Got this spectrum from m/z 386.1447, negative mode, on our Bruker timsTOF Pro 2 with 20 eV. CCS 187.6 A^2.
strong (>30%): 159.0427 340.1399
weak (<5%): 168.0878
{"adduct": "[M+HCOO]-", "candidate_formulas": "C15H18F3N5O (+0.4 ppm), C12H28ClN5S2 (-2.8 ppm), C13H24FNO8 (-6.1 ppm), C11H25Cl2N7O (-9.6 ppm); 44 CHNOPSFCl formulas within 10 ppm", "formula": "C15H18F3N5O", "neutral_losses": "CH2O2 (formic acid from the adduct) to 340.1399", "groups": "urea, benzene ring, trifluoromethyl", "smiles": "CN(Cc1ncnn1C)C(=O)NCCc1ccc(C(F)(F)F)cc1"}
